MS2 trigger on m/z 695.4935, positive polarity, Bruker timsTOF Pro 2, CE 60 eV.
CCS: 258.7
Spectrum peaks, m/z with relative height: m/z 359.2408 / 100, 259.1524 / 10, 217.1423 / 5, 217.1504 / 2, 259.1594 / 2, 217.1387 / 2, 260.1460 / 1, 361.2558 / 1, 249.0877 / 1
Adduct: [2M+Na]+
Formula: C18H32N4O2
Fragments: 259.1524 C12H20N4NaO+; 217.1423 C10H18N4Na+
Smiles: c1(CN2CCCN(C(=O)CC(O)CC(C)(C)C)CC2)nccn1C
Name: 3-hydroxy-5,5-dimethyl-1-{4-[(1-methyl-1H-imidazol-2-yl)methyl]-1,4-diazepan-1-yl}hexan-1-one
